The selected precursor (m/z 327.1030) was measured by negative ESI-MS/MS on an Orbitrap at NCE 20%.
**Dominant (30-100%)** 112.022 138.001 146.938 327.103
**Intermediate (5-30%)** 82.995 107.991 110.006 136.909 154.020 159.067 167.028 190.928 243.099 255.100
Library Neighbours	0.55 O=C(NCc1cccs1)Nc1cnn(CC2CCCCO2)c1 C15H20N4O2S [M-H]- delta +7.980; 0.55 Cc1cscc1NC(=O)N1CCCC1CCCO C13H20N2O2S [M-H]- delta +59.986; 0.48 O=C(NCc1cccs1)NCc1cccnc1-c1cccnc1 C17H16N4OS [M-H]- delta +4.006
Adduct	[M-H]-
Formula	C15H16N6OS
Smiles	Cn1nc(-c2cnccn2)cc1CNC(=O)NCc1cccs1
